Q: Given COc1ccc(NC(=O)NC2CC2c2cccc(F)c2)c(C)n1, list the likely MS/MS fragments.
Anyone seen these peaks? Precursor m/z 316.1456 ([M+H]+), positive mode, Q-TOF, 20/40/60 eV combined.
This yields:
78.0349:3
105.0454:8
121.0402:6
122.0480:12
124.0637:5
133.0404:9
139.0874:2
150.0430:30
165.0669:100
316.1464:38
